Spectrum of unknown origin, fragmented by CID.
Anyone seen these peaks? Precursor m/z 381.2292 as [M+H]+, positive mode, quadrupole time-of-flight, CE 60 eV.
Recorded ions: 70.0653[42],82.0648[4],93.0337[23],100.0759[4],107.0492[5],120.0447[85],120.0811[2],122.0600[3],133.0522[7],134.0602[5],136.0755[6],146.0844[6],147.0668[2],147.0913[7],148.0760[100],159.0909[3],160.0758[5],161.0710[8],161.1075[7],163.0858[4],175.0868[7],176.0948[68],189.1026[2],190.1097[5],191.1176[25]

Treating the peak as [M+H]+ leaves a neutral of 381.2292 - 1.0073 = 380.2219 Da.
Note: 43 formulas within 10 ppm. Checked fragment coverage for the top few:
C19H29FN4O3 -1.2 ppm, 100%
C22H28N4O2 +1.8 ppm, 100%
C17H29ClN8 +4.1 ppm, 99%
C15H25FN10O +5.9 ppm, 100%
C19H32N4O2S -7.0 ppm, 100%
Same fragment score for C22H28N4O2 and C19H29FN4O3; reported formula C22H28N4O2 (error +1.8 ppm, RDBE 11).
Which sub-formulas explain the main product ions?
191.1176 C11H15N2O+, loss of C11H14N2O
176.0948 C10H12N2O+, loss of C12H17N2O
148.0760 C9H10NO+, loss of C13H19N3O
120.0447 C7H6NO+, loss of C15H23N3O
70.0653 C4H8N+, loss of C18H21N3O2
Suggested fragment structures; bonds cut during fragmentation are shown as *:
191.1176 *CN1CCN(c2cccc(O)c2)CC1
176.0948 *N1CCN(c2cccc(O)c2)CC1
Formula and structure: C22H28N4O2; Cc1cc2ncn(CC(O)CN3CCN(c4cccc(O)c4)CC3)c2cc1C
